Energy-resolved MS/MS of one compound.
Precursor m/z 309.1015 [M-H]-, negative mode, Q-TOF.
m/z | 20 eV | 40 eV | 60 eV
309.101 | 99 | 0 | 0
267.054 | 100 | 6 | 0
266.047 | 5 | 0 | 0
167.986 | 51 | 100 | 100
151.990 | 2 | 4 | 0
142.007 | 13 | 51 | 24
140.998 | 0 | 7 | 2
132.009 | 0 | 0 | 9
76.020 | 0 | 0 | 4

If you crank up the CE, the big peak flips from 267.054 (C12H12ClN2O3-) to 167.986 (C7H3ClNO2-).
List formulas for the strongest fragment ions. 267.054 C12H12ClN2O3-; 167.986 C7H3ClNO2-; 142.007 C6H5ClNO-
Molecular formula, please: C15H19ClN2O3
Give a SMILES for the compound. CC(C)Oc1c(Cl)cccc1NC(=O)C1CCCC(=O)N1
